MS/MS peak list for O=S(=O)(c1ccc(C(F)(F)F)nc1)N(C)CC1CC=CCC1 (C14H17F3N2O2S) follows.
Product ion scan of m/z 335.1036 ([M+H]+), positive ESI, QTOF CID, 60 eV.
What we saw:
Tall (30-100%): 157.0578; 147.0293; 128.0311 [C6H4F2N+]; 127.0231; 116.0310; 101.0201. Medium (5-30%): 164.0317; 163.0243; 146.0217 [C6H3F3N+]; 144.0265; 136.0375; 135.0294; 100.0119; 94.0293; 91.0546 [C7H7+]; 78.0340 [C5H4N+]; 75.0041; 70.0651 [C4H8N+]. Short (0-5%): 108.0253; 77.0384 [C6H5+].
